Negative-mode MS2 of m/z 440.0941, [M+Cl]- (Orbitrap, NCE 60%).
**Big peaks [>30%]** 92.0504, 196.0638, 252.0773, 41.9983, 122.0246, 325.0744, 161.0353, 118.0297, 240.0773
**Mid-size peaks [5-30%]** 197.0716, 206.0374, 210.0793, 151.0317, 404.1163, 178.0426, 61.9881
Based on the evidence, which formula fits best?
C23H20ClN3O2
Structural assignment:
c1(Cl)ccc(C2(CNC(=O)c3ccc(NC(=O)c4ccncc4)cc3)CC2)cc1
